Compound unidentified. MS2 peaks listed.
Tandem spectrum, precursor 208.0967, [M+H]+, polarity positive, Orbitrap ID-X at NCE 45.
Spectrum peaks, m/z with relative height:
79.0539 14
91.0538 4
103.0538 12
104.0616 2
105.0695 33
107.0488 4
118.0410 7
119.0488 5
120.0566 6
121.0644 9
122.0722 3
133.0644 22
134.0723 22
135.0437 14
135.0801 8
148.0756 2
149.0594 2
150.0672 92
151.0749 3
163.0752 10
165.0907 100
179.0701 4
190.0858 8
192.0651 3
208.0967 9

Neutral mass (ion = [M+H]+): 208.0967 - 1.0073 = 207.0894 Da.
A 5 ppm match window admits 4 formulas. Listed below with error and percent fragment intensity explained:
C9H15F2NS +0.5 ppm, 4%
C11H13NO3 -0.6 ppm, 100%
C6H14ClN5O +3.6 ppm, 1%
C5H14N5O2P +4.4 ppm, 51%
C11H13NO3 accounts for the largest share of fragment intensity and is selected (-0.6 ppm, RDBE 6).
Main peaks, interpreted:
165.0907 C10H13O2+, loss of isocyanic acid (CHNO)
163.0752 C10H11O2+, loss of formamide (or NH3 + CO) (CH3NO)
150.0672 C9H10O2+, loss of C2H4NO
135.0437 C8H7O2+, loss of C3H7NO; methylenedioxybenzyl or methoxybenzoyl
134.0723 C9H10O+, loss of C2H4NO2
133.0644 C9H9O+, loss of C2H5NO2
105.0695 C8H9+, loss of C3H5NO3
103.0538 C8H7+, loss of C3H7NO3
79.0539 C6H7+, loss of C5H7NO3
So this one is Corydaldine, C11H13NO3, with SMILES c12cc(OC)c(OC)cc1C(=O)NCC2.
Natural-product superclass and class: Alkaloids / Pseudoalkaloids / Isoindole alkaloids
Isolated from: Aristolochia littoralis, Aristolochia elegans
